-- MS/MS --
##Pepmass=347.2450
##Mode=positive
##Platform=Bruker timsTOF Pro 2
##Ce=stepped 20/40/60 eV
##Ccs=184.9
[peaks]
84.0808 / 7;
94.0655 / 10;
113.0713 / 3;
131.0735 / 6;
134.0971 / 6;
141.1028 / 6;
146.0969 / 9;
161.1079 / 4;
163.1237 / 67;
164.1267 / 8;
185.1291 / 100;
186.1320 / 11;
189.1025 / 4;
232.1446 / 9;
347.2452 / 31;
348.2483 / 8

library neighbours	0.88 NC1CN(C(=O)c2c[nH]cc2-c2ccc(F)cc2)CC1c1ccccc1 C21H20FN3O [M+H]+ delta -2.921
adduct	[M+H]+
candidate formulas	C12H30N10S (+0.5 ppm), C19H30N4O2 (+2.4 ppm), C16H34N4O2S (-7.3 ppm); 16 CHNOPSFCl formulas within 10 ppm
formula	C19H30N4O2
precursor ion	C19H31N4O2+
fragments	185.1291 C9H17N2O2+; 163.1237 C10H15N2+; 94.0655 C6H8N+
name	N-[2-(2,2-dimethylmorpholin-4-yl)ethyl]-2-(6-methylpyridin-2-yl)pyrrolidine-1-carboxamide
smiles	Cc1cccc(C2CCCN2C(=O)NCCN2CCOC(C)(C)C2)n1
